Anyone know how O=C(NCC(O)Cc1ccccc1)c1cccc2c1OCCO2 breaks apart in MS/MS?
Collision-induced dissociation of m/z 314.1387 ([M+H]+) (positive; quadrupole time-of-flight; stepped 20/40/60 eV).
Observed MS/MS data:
LARGE, 30-100%: m/z 163.040 [C9H7O3+]
MEDIUM, 5-30%: m/z 107.013 [C6H3O2+] 314.139 [C18H20NO4+] 296.128 [C18H18NO3+] 134.097 [C9H12N+] 117.070 [C9H9+]
SMALL, 0-5%: m/z 107.049 [C7H7O+] 77.039 [C6H5+] 91.055 [C7H7+] 135.045 [C8H7O2+] 79.055 [C6H7+] 137.023 [C7H5O3+]
